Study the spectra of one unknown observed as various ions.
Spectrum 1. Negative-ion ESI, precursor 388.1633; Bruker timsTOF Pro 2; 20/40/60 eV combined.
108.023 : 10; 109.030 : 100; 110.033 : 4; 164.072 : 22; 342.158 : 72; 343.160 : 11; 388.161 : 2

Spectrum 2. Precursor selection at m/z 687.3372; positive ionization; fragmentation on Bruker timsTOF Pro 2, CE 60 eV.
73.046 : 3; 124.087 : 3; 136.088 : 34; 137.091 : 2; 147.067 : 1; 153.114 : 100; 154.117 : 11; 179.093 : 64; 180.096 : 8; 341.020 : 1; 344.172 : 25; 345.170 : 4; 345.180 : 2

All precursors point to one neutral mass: 343.1651 from 388.1633 as [M+HCOO]-, 343.1650 from 687.3372 as [2M+H]+.
Q: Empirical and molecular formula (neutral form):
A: C17H21N5O3
Q: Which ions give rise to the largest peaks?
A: from the [M+HCOO]- precursor, 342.158 C17H20N5O3-, 164.072 C9H10NO2-, 109.030 C6H5O2-
Q: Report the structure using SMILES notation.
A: O=C(NCc1nnc2n1CCCC2)NCC1COc2ccccc2O1
